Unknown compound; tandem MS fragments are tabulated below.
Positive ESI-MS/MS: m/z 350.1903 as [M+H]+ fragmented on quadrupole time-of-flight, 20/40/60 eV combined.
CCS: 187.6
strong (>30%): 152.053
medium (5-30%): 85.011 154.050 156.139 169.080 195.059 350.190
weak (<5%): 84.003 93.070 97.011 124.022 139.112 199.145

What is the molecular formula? C18H27N3O2S
Compound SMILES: CC(NC(=O)NC1C2CCCOC2C1(C)C)c1csc(C2CC2)n1
